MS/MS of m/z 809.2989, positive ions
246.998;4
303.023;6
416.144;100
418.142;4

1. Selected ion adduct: [2M+Na]+
2. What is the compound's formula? C19H27N3O2S2
3. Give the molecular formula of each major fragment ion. 416.144 C19H27N3NaO2S2+; 303.023 C12H12N2NaO2S2+; 246.998 C9H8N2NaOS2+
4. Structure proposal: Cc1sc2nc(CSC(C)C(=O)N3CCC(C)CC3C)[nH]c(=O)c2c1C
5. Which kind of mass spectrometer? Bruker timsTOF Pro 2
6. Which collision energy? 60 eV
7. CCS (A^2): 271.6
